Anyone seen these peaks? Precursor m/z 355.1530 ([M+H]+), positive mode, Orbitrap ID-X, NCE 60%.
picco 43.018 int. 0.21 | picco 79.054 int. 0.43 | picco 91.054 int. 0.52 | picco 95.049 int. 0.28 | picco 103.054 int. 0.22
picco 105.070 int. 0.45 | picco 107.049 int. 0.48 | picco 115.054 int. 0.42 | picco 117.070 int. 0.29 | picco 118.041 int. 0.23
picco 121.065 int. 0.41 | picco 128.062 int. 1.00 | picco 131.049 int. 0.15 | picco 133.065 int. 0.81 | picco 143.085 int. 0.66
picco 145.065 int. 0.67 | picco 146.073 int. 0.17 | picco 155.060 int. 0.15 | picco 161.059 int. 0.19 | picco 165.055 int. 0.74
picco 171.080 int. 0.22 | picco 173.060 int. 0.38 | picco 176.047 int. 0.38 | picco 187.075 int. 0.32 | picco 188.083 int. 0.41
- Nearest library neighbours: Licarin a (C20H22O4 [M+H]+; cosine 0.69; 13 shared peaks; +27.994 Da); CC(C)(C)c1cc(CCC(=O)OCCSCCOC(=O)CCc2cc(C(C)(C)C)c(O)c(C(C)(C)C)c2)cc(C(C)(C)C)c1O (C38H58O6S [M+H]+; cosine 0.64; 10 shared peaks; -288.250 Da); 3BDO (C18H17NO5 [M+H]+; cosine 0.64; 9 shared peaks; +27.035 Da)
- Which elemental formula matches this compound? C21H22O5
- Assign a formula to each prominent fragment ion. 165.055 C9H9O3+, 133.065 C9H9O+, 128.062 C10H8+
- Which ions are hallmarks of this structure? 91.054 = benzyl/tropylium
- Compound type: Phenylpropanoids and polyketides / 2-arylbenzofuran flavonoids
- Propose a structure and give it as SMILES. CC=Cc1cc(OC)c2c(c1)C(C)C(c1cc(OC)c3c(c1)OCO3)O2
- Name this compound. 4-methoxy-6-[7-methoxy-3-methyl-5-[(E)-prop-1-enyl]-2,3-dihydro-1-benzofuran-2-yl]-1,3-benzodioxole
